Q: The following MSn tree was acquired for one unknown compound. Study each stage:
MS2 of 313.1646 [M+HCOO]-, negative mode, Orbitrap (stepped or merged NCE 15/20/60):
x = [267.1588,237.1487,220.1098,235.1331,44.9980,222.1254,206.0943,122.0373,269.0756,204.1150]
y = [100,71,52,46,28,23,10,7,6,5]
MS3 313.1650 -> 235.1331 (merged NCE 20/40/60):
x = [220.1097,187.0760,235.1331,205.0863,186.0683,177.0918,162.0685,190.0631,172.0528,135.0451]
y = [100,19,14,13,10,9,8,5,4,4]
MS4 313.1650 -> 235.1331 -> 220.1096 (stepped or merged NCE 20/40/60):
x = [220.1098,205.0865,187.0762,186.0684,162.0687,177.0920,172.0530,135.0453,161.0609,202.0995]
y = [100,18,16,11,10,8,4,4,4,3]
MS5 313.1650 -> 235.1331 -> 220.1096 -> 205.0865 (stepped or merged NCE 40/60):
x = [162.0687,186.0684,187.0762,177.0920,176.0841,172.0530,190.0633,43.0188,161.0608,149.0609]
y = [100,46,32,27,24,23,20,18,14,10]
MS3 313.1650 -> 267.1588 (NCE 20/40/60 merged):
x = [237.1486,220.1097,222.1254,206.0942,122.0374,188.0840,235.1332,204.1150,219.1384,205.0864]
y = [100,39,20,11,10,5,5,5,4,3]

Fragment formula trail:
C16H25O6- -(C2H6O3)-> C14H19O3- -(CH3)-> C13H16O3- -(CH3)-> C12H13O3-
C16H25O6- -(CH2O2)-> C15H23O4-
Formula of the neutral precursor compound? C15H24O4. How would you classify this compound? Organooxygen compounds / Carbonyl compounds. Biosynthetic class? Terpenoids > Sesquiterpenoids. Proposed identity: Ustusol b. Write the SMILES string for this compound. CC1=CC(=O)C2C(C)(C)CC(O)CC2(C)C1(O)CO.
